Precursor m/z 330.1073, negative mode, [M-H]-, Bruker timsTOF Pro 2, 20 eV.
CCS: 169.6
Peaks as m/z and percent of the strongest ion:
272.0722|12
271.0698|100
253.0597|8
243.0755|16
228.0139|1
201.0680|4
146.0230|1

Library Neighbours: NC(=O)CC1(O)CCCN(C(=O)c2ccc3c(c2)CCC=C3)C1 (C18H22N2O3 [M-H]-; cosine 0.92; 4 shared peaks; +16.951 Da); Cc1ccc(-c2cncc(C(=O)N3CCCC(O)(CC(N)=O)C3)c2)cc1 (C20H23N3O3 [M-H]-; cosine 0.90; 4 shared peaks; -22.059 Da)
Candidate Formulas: C14H16F3N3O3 (+0.6 ppm), C15H20F2NO3P (-0.9 ppm), C17H15F2N3O2 (+4.1 ppm), C12H18FN5O3S (+9.5 ppm); 58 CHNOPSFCl formulas within 10 ppm
Formula: C14H16F3N3O3
Smiles: NC(=O)CC1(O)CCCN(C(=O)c2cccc(C(F)(F)F)n2)C1
Name: 2-{3-hydroxy-1-[6-(trifluoromethyl)pyridine-2-carbonyl]piperidin-3-yl}acetamide
